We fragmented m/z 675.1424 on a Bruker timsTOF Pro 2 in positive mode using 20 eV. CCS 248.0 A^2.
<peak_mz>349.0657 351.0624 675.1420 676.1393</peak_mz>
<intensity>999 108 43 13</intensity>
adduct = [2M+Na]+
neutral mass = 326.0759
formula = C14H18N2O3S2
